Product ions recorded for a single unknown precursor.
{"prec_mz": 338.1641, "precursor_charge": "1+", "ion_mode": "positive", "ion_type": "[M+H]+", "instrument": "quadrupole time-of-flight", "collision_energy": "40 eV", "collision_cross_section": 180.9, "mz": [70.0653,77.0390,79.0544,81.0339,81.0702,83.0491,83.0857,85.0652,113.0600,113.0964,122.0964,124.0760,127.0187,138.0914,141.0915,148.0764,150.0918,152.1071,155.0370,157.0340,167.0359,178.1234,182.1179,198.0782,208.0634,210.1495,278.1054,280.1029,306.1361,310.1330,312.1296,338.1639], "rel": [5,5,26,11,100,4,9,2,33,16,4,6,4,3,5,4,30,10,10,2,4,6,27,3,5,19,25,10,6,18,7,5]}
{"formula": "C17H24ClN3O2", "smiles": "COCCC1(C(=O)N2CCN(c3ccncc3Cl)CC2)CCC1"}
